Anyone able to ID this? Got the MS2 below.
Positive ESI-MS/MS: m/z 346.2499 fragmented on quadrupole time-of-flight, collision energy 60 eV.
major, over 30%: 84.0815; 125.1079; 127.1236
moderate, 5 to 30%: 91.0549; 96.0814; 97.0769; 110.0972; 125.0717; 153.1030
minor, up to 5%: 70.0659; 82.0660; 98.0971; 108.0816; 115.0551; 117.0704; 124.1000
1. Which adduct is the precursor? [M+H]+
2. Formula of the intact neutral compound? C20H31N3O2
3. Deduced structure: CC(C)(CO)C(CNC(=O)N1CCN2CCCC2C1)c1ccccc1
4. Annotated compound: N-(4-hydroxy-3,3-dimethyl-2-phenylbutyl)-octahydropyrrolo[1,2-a]pyrazine-2-carboxamide
